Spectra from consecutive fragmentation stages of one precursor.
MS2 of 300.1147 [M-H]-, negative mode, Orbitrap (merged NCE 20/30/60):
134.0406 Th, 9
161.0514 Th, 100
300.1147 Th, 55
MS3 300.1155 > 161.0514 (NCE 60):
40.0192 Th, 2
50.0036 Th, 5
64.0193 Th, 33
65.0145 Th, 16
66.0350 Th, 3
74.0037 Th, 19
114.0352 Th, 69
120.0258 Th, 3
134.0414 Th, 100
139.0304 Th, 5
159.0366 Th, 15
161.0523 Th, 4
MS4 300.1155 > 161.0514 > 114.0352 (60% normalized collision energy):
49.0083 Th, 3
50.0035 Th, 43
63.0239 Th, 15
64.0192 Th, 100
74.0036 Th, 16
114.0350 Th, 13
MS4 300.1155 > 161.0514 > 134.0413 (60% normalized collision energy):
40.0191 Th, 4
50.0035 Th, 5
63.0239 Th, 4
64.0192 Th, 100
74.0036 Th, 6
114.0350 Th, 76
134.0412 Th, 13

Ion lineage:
C16H15FN3O2- -(C7H9NO2)-> C9H6FN2- -(CH2FN)-> C8H4N-
C16H15FN3O2- -(C7H9NO2)-> C9H6FN2- -(CHN)-> C8H5FN-
Q: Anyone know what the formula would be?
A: C16H16FN3O2
Q: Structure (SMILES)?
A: CC(C(=O)Nc1cnc2c(F)cccc2c1)C1CCC(=O)N1
